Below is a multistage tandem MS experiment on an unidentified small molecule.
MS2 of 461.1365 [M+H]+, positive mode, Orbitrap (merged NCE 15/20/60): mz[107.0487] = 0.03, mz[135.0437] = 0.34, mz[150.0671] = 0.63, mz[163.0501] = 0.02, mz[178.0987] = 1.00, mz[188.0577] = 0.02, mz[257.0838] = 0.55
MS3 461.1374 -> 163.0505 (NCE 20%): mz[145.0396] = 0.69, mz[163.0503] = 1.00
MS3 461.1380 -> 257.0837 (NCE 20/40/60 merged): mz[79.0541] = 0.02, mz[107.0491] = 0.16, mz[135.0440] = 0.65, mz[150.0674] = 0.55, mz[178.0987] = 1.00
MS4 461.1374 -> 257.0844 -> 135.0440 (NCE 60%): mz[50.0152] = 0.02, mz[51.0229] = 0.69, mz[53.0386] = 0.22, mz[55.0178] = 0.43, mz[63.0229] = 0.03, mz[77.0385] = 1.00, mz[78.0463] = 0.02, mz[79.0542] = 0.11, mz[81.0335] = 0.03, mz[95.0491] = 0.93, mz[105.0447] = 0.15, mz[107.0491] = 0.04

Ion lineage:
C22H25N2O7S+ -(C14H18O5S)-> C8H7N2O2+
C22H25N2O7S+ -(C10H8N2O3)-> C12H17O4S+ -(C4H10O2S)-> C8H7O2+
{"formula": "C22H24N2O7S", "smiles": "CCOc1cc(C(CS(C)(=O)=O)N2C(=O)c3cccc(NC(C)=O)c3C2=O)ccc1OC", "name": "Apremilast"}
